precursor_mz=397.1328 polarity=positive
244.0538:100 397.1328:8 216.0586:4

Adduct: [M+H]+
Candidate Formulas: C20H20N4O3S (-0.2 ppm), C21H13FN8 (+2.0 ppm), C15H23F3N4OS2 (-2.6 ppm), C19H25ClN2O3S (-4.8 ppm), C13H24ClF3N2O6 (-5.0 ppm); 80 CHNOPSFCl formulas within 5 ppm
Formula: C20H20N4O3S
Fragments: 244.0538 C12H10N3OS+; 216.0586 C11H10N3S+
Smiles: C(Sc1cc(-c2ccccn2)nc(C)n1)C(=O)Nc1ccc(OC)c(OC)c1
Instrument: Orbitrap ID-X
Collision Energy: 20% (normalized)
